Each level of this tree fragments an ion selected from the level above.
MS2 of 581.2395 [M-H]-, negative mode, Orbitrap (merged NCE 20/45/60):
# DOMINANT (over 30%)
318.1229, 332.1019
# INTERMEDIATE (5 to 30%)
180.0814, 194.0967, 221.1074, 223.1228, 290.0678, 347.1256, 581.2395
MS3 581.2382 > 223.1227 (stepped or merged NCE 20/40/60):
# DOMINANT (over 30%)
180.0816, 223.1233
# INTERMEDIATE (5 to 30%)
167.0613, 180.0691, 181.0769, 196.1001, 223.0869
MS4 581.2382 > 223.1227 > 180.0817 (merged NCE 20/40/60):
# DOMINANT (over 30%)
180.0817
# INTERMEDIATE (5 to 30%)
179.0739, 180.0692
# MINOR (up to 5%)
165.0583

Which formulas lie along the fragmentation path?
C33H33N4O6- -(C18H18N2O6)-> C15H15N2- -(C2H5N)-> C13H10N-
Neutral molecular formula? C33H34N4O6. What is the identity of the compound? Okaramine D. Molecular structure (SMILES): COC1C2(O)C(=O)N3C=CC(C)(C)c4[nH]c5ccccc5c4C=C3C(=O)N2C23C(CO)C(C)(C)N2c2ccccc2C13O.
